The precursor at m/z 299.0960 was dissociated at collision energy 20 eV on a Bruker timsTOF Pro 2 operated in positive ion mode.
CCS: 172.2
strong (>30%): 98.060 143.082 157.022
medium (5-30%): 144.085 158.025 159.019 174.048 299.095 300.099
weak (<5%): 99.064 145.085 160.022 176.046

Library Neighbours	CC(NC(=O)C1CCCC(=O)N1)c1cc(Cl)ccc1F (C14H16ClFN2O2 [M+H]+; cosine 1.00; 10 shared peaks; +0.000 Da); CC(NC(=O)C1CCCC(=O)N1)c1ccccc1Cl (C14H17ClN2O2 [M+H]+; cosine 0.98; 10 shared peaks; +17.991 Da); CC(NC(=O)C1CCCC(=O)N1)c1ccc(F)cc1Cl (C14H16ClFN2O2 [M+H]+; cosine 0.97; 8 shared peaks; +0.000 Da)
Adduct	[M+H]+
Neutral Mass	298.0884
Formula	C14H16ClFN2O2
Fragments	157.022 C8H7ClF+, 143.082 C6H11N2O2+, 98.060 C5H8NO+
Smiles	CC(NC(=O)C1CCCC(=O)N1)c1cccc(Cl)c1F
